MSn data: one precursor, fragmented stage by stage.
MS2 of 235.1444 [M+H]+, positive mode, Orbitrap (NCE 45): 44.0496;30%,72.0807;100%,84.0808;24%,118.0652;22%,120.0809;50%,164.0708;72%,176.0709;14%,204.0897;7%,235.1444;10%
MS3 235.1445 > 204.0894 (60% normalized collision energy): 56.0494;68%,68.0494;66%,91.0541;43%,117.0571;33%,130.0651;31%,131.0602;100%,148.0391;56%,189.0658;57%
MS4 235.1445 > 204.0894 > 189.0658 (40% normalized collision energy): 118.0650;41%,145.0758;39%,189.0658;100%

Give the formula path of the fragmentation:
C13H19N2O2+ -(C2H7)-> C11H12N2O2+ -(CH3)-> C10H9N2O2+
Anyone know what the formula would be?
C13H18N2O2
Exam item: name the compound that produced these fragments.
4-(4-ETHYLPIPERAZIN-1-YL)BENZOIC ACID
Structure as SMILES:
CCN1CCN(c2ccc(C(=O)O)cc2)CC1
